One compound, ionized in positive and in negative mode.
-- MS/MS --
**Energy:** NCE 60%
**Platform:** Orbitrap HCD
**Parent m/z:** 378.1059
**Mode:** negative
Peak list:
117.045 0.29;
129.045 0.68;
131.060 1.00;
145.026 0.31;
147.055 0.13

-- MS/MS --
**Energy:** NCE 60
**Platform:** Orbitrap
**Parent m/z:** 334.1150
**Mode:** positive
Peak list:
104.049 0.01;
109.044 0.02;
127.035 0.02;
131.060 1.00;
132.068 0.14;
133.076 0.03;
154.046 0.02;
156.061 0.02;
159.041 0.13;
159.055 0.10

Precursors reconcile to 333.1077 from 378.1059 as [M+HCOO]-, 333.1077 from 334.1150 as [M+H]+.
Question: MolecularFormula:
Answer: C17H14F3N3O
Question: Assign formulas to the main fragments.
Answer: from the [M+H]+ precursor, 159.055 C9H7N2O+, 159.041 C8H6F3+, 132.068 C8H8N2+, 131.060 C8H7N2+
Question: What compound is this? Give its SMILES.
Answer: O=C(Cc1c[nH]c2ncccc12)NCc1ccc(C(F)(F)F)cc1
Question: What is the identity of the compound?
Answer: 2-{1H-PYRROLO[2,3-B]PYRIDIN-3-YL}-N-{[4-(TRIFLUOROMETHYL)PHENYL]METHYL}ACETAMIDE
